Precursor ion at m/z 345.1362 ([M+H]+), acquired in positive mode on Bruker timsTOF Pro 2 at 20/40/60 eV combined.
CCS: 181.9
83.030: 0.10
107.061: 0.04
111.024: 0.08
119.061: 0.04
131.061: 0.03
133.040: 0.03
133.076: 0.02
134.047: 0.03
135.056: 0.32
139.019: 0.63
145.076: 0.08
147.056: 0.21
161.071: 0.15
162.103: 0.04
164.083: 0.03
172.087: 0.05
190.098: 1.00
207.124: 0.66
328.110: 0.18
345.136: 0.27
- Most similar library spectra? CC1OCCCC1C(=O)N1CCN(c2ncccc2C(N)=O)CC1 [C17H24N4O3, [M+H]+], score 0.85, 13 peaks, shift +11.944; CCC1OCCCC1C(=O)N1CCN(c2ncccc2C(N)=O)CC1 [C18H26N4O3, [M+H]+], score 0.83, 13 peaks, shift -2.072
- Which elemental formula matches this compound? C17H17FN4O3
- Structure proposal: NC(=O)c1cccnc1N1CCN(C(=O)c2ccc(F)cc2O)CC1
